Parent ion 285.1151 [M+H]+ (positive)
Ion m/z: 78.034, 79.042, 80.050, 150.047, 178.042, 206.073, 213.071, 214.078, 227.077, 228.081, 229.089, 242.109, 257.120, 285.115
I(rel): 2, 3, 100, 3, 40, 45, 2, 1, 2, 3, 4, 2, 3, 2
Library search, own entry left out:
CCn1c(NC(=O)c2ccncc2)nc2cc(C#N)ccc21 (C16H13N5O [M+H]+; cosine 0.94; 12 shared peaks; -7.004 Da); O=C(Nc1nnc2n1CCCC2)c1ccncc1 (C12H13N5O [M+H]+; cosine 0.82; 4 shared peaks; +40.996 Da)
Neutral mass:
284.1073
Which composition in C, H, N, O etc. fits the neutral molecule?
C15H13FN4O
Structural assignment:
CCn1c(NC(=O)c2ccncc2)nc2cc(F)ccc21
Which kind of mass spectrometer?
Bruker timsTOF Pro 2
Collision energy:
40 eV
Collision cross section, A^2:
169.1
